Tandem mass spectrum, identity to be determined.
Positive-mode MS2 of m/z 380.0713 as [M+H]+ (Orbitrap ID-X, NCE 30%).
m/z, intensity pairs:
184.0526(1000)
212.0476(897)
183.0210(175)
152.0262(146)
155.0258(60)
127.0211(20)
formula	C18H18ClNO4S
groups	ester, methoxy, tertiary amine, benzene ring, thiophene, aryl chloride
smiles	C(=O)(OC)C(c1ccccc1Cl)N1CCc2sc(OC(C)=O)cc2C1
name	vicagrel
